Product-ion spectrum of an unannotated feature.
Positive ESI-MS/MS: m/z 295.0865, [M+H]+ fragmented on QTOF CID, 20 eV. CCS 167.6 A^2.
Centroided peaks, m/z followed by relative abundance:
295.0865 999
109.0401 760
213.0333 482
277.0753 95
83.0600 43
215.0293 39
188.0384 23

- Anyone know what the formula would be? C12H14N4O3S
- Enter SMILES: O=C(Nc1nc(CC)c(C(=O)OC)s1)c1ccnn1C
- What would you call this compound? methyl 4-ethyl-2-(1-methyl-1H-pyrazole-5-amido)-1,3-thiazole-5-carboxylate
